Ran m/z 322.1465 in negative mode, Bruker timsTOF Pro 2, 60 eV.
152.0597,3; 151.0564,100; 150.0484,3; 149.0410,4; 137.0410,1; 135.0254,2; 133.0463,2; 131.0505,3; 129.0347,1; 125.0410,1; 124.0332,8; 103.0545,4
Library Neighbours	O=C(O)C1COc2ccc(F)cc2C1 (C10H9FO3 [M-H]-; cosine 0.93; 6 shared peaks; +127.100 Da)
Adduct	[M-H]-
Formula	C17H22FNO4
Precursor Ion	C17H21FNO4-
Smiles	CCC(CC)(CNC(=O)C1COc2cc(F)ccc2C1)C(=O)O
